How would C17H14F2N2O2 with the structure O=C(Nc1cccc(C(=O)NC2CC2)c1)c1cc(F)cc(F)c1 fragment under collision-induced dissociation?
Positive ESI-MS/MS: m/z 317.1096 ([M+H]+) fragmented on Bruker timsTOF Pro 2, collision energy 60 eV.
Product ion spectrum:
strong (>30%): 141.015 [C7H3F2O+] 113.020 [C6H3F2+]
medium (5-30%): 203.054 [C12H7F2N+] 157.045 177.051
weak (<5%): 184.056 [C12H7FN+] 151.035 187.035 188.043 158.042 [C7H6F2NO+]
CCS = 179.3
